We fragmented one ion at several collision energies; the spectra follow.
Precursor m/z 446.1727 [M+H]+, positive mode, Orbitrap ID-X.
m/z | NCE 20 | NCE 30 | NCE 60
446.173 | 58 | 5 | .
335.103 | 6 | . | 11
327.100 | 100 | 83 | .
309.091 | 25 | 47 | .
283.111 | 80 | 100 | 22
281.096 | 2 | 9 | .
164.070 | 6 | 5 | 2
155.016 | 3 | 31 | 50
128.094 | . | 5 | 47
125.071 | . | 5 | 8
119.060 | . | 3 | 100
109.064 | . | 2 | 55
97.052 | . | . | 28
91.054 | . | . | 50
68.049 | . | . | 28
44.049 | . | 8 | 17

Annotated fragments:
309.091 C14H17N2O4S+; 155.016 C7H7O2S+; 128.094 C6H12N2O+; 119.060 C7H7N2+; 109.064 C7H9O+; 97.052 C5H7NO+; 91.054 C7H7+; 68.049 C4H6N+
Neutral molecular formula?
C22H27N3O5S
Molecular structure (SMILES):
CCOc1ccccc1NC(=O)N1CC2CN(S(=O)(=O)c3ccc(C)cc3)CC(C1)O2
